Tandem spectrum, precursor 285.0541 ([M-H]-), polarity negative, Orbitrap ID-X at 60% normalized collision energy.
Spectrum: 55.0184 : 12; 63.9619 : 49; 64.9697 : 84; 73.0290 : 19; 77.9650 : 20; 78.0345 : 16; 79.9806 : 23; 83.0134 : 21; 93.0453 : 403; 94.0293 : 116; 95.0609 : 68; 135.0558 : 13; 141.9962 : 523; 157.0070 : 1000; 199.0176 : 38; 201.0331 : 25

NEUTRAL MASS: 286.0623
PRECURSOR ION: C11H13N2O5S-
FRAGMENTS: 199.0176 C7H7N2O3S-, 157.0070 C5H5N2O2S-, 141.9962 C5H4NO2S-, 94.0293 C5H4NO-, 64.9697 HO2S-, 63.9619 O2S-
FORMULA: C11H14N2O5S
SMILES: O=C(O)CC1CN(S(=O)(=O)c2cccnc2)CCO1
